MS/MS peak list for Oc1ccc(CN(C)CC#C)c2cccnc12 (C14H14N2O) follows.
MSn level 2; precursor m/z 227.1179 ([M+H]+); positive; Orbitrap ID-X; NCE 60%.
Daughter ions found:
dominant (> 30 %): 158.060; 160.076. intermediate (5–30 %): 68.049; 115.054; 117.057; 130.065; 132.081; 145.052.
